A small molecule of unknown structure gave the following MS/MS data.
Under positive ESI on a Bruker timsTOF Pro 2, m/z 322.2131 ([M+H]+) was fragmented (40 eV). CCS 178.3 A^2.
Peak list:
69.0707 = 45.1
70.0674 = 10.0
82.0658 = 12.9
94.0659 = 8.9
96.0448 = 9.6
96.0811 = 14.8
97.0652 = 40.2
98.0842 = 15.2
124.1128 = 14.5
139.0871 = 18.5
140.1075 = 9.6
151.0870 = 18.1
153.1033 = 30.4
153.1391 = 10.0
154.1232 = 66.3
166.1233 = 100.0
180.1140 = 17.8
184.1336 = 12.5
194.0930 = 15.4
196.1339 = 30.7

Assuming [M+H]+, what neutral mass results? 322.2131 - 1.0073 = 321.2058 Da.
Formula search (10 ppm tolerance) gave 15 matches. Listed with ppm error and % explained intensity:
C10H27N9OS -0.3 ppm, 91%
C17H27N3O3 +1.8 ppm, 98%
C11H28N7O2P +5.0 ppm, 88%
On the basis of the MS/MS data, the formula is C17H27N3O3 (+1.8 ppm; 6 rings and double bonds).
The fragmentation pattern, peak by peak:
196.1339 C11H18NO2+, loss of C6H10N2O
166.1233 C10H16NO+, loss of C7H12N2O2
154.1232 C9H16NO+, loss of C8H12N2O2
153.1033 C8H13N2O+, loss of C9H15NO2
139.0871 C7H11N2O+, loss of C10H17NO2
97.0652 C6H9O+, loss of C11H19N3O2
69.0707 C5H9+, loss of C12H19N3O3
Matched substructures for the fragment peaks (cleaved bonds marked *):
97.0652 *C1(C(C)C)COC1
Spectrum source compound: Cc1cc(CN2CCCN(C(=O)C3(C(C)C)COC3)CC2)no1, C17H27N3O3.
